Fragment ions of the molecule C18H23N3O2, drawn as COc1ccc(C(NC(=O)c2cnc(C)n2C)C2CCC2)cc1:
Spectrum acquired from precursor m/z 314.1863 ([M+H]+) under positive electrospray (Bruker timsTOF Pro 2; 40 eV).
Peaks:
91.0548	2
97.0764	43
108.0560	7
121.0651	55
123.0556	3
140.0823	100
175.1122	3
